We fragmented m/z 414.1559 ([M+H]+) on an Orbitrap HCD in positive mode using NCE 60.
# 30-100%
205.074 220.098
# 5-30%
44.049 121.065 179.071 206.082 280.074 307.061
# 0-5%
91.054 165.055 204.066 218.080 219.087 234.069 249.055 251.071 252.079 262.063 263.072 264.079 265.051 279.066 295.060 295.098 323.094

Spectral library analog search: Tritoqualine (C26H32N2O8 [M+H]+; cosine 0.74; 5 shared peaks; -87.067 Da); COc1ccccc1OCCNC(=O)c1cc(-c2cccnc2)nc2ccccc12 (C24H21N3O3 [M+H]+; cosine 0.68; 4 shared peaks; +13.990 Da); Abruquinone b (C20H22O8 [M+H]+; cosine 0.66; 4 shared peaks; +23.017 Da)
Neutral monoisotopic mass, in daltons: 413.1475
Possible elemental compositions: C19H24FNO8 (+0.1 ppm), C22H23NO7 (+2.8 ppm), C20H20FN5O4 (-3.2 ppm), C14H28ClN5O5S (-3.3 ppm); 70 CHNOPSFCl formulas within 5 ppm
From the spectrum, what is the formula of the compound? C22H23NO7
Major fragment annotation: 220.098 C12H14NO3+; 206.082 C11H12NO3+; 205.074 C11H11NO3+; 179.071 C10H11O3+; 44.049 C2H6N+
Is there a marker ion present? 91.054 = benzyl/tropylium
To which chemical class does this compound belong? Alkaloids and derivatives / Phthalide isoquinolines
Moieties: lactone, methoxy, tertiary amine, benzene ring
Library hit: noscapine
Translate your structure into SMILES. c12ccc(OC)c(OC)c1C(=O)OC2C1c2c(cc3c(c2OC)OCO3)CCN1C
Dominant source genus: Papaver
